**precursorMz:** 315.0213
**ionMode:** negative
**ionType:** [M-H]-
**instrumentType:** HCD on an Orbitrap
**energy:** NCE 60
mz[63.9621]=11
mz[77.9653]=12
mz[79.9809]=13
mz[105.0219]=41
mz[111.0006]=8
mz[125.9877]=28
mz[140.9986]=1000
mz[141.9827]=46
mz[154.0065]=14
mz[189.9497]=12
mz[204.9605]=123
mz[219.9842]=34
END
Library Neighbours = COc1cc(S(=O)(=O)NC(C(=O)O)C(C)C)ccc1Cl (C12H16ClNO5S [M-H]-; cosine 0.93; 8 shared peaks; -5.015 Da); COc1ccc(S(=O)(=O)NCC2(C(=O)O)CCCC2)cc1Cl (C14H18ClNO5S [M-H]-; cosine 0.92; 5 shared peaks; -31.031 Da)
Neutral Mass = 316.0285
Candidate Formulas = C12H13ClN2O4S (+0.4 ppm), C9H14ClFN2O5S (-3.2 ppm), C8H11F3N4O2S2 (+3.2 ppm), C10H18ClO5PS (-4.8 ppm); 45 CHNOPSFCl formulas within 5 ppm
Formula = C12H13ClN2O4S
Fragments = 219.9842 C7H7ClNO3S-
Name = 3-chloro-4-methoxy-N-[2-(1,2-oxazol-4-yl)ethyl]benzene-1-sulfonamide
Smiles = C(CNS(=O)(=O)c1ccc(OC)c(Cl)c1)c1cnoc1
